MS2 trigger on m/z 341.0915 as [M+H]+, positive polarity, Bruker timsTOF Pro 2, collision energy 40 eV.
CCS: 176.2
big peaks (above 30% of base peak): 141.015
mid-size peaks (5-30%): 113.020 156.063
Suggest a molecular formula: C16H12F4N2O2. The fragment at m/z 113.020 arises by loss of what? C10H10F2N2O2. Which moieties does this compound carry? amide; benzene ring; aryl fluoride. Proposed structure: c1(F)cc(F)cc(C(=O)NC(C(=O)NC)c2ccc(F)c(F)c2)c1. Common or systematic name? 2-(3,4-difluorophenyl)-2-[(3,5-difluorophenyl)formamido]-N-methylacetamide.
